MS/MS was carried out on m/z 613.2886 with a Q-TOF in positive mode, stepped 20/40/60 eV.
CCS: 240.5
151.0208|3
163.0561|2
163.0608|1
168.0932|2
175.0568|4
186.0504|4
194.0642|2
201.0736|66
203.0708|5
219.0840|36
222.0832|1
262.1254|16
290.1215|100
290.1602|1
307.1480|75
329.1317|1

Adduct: [2M+H]+
Formula: C16H22N2O2S
Precursor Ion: C32H45N4O4S2+
Fragments: 290.1215 C16H20NO2S+, 219.0840 C13H15OS+, 201.0736 C13H13S+
Smiles: Cc1ccc(SC2CCCC2)c(C(=O)NC(C)C(N)=O)c1
